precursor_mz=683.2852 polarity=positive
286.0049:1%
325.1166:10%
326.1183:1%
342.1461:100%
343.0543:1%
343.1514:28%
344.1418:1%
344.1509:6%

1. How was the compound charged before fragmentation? [2M+H]+
2. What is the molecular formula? C18H19N3O4
3. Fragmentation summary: 342.1461 C18H20N3O4+, 325.1166 C18H17N2O4+
4. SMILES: c1ccc(C(=O)NC(CC(N)=O)C2CC2)cc1NC(=O)c1ccco1
5. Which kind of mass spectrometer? Bruker timsTOF Pro 2
6. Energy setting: 20 eV
7. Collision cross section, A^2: 244.6
